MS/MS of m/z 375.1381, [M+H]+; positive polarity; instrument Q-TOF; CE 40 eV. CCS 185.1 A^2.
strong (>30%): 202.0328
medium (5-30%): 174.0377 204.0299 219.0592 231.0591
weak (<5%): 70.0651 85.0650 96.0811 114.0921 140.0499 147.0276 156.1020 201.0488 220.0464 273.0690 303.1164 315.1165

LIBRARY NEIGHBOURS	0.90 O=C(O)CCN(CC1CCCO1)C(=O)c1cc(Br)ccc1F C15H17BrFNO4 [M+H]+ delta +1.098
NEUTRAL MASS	374.1300
FORMULA	C19H22N2O4S
PRECURSOR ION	C19H23N2O4S+
FRAGMENTS	231.0591 C12H11N2OS+, 219.0592 C11H11N2OS+, 202.0328 C11H8NOS+, 174.0377 C10H8NS+, 96.0811 C6H10N+, 85.0650 C5H9O+
SMILES	Cc1ccccc1-c1nc(C(=O)N(CCC(=O)O)CC2CCCO2)cs1
